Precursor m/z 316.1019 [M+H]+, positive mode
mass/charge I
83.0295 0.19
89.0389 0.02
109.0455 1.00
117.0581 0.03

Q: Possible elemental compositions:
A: C14H18FNO4S (+1.8 ppm), C13H17NO8 (-2.5 ppm), C7H13ClF3N9 (+3.7 ppm), C14H13N5O4 (-6.8 ppm); 47 CHNOPSFCl formulas within 10 ppm
Q: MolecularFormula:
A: C14H18FNO4S
Q: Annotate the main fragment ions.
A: 109.0455 C7H6F+
Q: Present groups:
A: amide, sulfone, benzene ring, aryl fluoride
Q: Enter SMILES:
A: O=C(CS(=O)(=O)Cc1ccc(F)cc1)NCC1CCCO1
Q: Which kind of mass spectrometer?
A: Bruker timsTOF Pro 2
Q: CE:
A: 60 eV
Q: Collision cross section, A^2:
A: 167.0
